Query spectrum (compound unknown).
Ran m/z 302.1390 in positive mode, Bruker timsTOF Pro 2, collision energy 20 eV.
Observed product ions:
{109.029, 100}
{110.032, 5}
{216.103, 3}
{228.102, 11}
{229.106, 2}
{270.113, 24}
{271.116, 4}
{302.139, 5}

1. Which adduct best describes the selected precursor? [M+H]+
2. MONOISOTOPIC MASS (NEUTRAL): 301.1314
3. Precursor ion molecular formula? C17H20NO4+
4. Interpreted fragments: 270.113 C16H16NO3+; 228.102 C14H14NO2+; 216.103 C13H14NO2+; 109.029 C6H5O2+
5. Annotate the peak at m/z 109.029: C6H5O2+
6. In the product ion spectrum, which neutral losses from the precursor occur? CH4O (methanol) to 270.113; C3H6O2 (C3H6O2 (methyl acetate or propionic acid)) to 228.102
7. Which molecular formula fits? C17H19NO4
8. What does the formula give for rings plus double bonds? 9
9. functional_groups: ester, amide, methoxy, benzene ring, furan
10. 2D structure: COC(=O)CCN(C(=O)c1coc(C)c1)c1ccccc1C
